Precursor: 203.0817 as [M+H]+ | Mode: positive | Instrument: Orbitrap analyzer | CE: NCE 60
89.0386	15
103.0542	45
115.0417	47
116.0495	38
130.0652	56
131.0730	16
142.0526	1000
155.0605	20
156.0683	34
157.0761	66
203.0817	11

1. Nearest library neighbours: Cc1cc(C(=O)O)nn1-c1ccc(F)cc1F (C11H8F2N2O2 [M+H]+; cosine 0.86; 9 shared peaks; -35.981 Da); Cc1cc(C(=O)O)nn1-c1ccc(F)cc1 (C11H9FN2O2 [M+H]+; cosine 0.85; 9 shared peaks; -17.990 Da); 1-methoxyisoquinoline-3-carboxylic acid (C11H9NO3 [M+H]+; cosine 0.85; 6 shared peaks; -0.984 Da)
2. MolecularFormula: C11H10N2O2
3. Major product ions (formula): 157.0761 C10H9N2+, 156.0683 C10H8N2+, 142.0526 C9H6N2+
4. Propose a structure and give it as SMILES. Cn1cc(-c2ccccc2)nc1C(=O)O
